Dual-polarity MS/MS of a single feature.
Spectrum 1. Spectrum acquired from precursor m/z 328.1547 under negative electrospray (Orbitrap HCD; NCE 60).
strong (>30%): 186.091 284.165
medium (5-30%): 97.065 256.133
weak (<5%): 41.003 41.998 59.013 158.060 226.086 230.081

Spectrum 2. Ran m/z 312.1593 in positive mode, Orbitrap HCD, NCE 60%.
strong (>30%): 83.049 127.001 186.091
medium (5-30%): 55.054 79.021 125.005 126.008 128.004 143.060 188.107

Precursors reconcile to 329.1620 from 328.1547 as [M-H]-, 329.1626 from 312.1593 as [M+H-H2O]+.
Neutral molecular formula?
C19H23NO4
Main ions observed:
from the [M+H-H2O]+ precursor, 188.107 C12H14NO+; 186.091 C12H12NO+; 83.049 C5H7O+; 55.054 C4H7+
Compound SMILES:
CC(C)(CC(=O)O)CC(=O)Nc1ccc2oc3c(c2c1)CCCC3
